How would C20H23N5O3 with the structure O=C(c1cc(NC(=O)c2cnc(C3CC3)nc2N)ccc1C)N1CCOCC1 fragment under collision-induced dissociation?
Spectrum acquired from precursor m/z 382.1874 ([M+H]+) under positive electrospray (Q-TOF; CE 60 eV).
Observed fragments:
162.067 <365> (C8H8N3O+), 134.071 <1000> (C7H8N3+), 133.064 <178>, 117.045 <119> (C7H5N2+), 107.061 <299>, 106.066 <153> (C7H8N+), 95.025 <222>, 83.061 <173>
CCS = 190.0
